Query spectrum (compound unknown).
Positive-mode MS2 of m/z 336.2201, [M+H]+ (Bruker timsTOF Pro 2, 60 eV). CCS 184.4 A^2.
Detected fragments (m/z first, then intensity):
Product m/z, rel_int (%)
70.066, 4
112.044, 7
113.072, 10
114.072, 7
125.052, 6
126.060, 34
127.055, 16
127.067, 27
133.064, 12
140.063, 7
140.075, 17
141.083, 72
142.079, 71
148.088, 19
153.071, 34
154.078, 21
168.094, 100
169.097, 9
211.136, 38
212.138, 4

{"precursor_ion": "C17H27FN5O+", "formula": "C17H26FN5O", "smiles": "CCc1ncnc(N2CCN(C(=O)NC3CCCCC3)CC2)c1F"}
